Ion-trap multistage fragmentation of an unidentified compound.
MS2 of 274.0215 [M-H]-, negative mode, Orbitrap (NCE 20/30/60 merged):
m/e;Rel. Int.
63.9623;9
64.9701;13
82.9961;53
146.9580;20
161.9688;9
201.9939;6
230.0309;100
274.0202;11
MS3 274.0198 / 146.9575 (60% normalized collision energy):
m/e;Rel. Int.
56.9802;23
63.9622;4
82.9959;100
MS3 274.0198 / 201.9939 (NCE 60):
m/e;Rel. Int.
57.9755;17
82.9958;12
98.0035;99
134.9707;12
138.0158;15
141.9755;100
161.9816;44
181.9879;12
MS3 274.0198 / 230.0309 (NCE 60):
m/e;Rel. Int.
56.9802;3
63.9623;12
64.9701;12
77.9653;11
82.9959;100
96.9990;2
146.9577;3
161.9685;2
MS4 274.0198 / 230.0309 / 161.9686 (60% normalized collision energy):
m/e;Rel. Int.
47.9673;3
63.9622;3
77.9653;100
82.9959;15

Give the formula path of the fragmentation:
C10H12NO4S2-, minus C6H9NO2 gives C4H3O2S2-
C10H12NO4S2-, minus CO2 gives C9H12NO2S2-, minus C5H8 gives C4H4NO2S2-
Empirical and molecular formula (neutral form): C10H13NO4S2
Annotation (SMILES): O=C(O)C1CCCN(S(=O)(=O)c2cccs2)C1
